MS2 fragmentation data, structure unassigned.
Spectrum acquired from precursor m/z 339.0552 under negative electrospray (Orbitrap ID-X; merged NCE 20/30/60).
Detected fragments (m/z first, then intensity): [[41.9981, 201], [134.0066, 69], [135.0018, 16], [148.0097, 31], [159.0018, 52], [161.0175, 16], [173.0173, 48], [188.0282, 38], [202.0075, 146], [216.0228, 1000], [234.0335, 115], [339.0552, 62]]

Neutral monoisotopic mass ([M-H]-): 339.0552 + 1.0073 = 340.0625 Da
Candidates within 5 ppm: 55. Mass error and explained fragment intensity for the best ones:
C11H13ClN8OS +0.9 ppm, 100%
C10H13N8O2PS +1.5 ppm, 100%
C16H12N4O3S -1.6 ppm, 100%
C10H11F3N4O6 -1.7 ppm, 100%
C8H14ClFN8O2S -2.4 ppm, 97%
While C16H12N4O3S and C10H11F3N4O6 explain an equal share of the peaks, the assignment goes to C16H12N4O3S (-1.6 ppm, RDBE 13).
Annotated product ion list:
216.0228 C10H6N3OS-, loss of C6H5NO2
202.0075 C9H4N3OS-, loss of C7H7NO2
188.0282 C9H6N3S-, loss of C7H5NO3
41.9981 CNO-, loss of C15H11N3O2S; cyanate
The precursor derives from N-(2-furylmethyl)-2-(4-oxopyrido[3',2':4,5]thieno[3,2-d]pyrimidin-3(4H)-yl)acetamide (C16H12N4O3S), SMILES c1(CNC(=O)Cn2cnc3c(sc4ncccc43)c2=O)ccco1.
